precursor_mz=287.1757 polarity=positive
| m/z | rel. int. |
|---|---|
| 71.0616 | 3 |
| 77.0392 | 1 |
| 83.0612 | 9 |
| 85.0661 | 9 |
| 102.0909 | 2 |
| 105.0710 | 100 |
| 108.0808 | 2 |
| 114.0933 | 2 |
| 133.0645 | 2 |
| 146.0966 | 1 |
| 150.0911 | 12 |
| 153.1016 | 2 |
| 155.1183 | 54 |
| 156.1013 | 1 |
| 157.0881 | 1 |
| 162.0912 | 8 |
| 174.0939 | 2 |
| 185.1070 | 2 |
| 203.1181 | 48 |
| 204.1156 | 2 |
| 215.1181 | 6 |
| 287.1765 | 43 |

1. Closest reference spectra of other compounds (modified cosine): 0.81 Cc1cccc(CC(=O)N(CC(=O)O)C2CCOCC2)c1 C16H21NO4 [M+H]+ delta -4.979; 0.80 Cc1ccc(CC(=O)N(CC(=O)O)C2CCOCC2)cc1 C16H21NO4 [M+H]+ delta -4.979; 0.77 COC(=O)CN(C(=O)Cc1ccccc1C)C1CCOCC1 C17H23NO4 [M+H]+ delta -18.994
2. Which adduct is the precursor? [M+H]+
3. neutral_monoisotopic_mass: 286.1681
4. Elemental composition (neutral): C17H22N2O2
5. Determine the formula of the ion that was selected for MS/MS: C17H23N2O2+
6. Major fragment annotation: 215.1181 C13H15N2O+, 203.1181 C12H15N2O+, 162.0912 C10H12NO+, 155.1183 C8H15N2O+, 150.0911 C9H12NO+, 105.0710 C8H9+, 85.0661 C5H9O+, 83.0612 C4H7N2+
7. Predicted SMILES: Cc1cccc(CC(=O)N(CCC#N)C2CCOCC2)c1
8. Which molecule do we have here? N-(2-cyanoethyl)-2-(3-methylphenyl)-N-(oxan-4-yl)acetamide
9. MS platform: Bruker timsTOF Pro 2
10. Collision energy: 20 eV
11. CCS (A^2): 168.4
